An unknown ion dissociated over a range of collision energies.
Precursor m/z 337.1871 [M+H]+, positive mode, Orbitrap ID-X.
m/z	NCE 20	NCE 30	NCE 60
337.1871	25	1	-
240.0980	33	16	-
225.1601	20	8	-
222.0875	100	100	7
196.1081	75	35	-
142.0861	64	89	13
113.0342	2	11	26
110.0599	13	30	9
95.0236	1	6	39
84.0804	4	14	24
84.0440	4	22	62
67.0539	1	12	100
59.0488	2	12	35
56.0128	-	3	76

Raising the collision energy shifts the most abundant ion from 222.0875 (C10H12N3O3+) to 67.0539 (C5H7+).
{"fragments": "225.1601 C12H21N2O2+; 222.0875 C10H12N3O3+; 196.1081 C9H14N3O2+; 142.0861 C7H12NO2+; 113.0342 C4H5N2O2+; 110.0599 C6H8NO+; 95.0236 C4H3N2O+; 84.0804 C5H10N+", "formula": "C16H24N4O4", "smiles": "CC1CN(C(=O)N2CCC(n3ccc(C(=O)O)n3)CC2)CC(C)O1"}
